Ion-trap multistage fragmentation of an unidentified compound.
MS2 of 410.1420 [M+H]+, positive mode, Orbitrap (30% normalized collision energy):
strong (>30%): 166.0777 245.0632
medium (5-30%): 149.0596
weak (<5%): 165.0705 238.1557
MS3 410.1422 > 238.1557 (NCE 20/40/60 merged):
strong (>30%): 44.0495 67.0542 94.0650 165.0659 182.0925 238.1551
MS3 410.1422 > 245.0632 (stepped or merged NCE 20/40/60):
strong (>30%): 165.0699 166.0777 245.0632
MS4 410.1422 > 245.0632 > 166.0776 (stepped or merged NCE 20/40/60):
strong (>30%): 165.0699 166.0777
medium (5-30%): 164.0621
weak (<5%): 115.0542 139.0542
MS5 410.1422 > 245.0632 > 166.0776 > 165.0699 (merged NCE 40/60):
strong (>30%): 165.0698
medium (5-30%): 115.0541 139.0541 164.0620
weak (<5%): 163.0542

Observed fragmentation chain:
C23H24NO4S+ -(C9H11NO2)-> C14H13O2S+ -(CH3O2S)-> C13H10+ -(H)-> C13H9+
Question: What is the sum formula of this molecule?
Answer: C23H23NO4S
Question: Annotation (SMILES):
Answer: c1(C(NC(=O)c2cc(C)ccc2OC)c2ccccc2)cccc(S(C)(=O)=O)c1
